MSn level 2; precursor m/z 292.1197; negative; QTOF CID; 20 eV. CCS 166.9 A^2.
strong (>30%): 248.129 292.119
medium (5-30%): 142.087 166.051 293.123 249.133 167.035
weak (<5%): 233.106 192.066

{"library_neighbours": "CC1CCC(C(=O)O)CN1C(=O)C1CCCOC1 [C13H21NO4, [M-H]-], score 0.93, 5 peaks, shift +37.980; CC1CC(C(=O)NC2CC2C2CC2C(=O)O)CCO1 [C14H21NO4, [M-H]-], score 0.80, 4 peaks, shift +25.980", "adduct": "[M-H]-", "formula": "C15H19NO5", "fragments": "248.129 C14H18NO3-, 166.051 C8H8NO3-, 142.087 C7H12NO2-", "neutral_losses": "CO2 (carbon dioxide) to 248.129", "groups": "carboxylic acid; amide; phenol; methoxy; benzene ring; piperidine", "smiles": "c1cc(C(=O)N2CC(C(=O)O)CCC2C)c(O)cc1OC", "name": "1-(2-hydroxy-4-methoxybenzoyl)-6-methylpiperidine-3-carboxylic acid"}
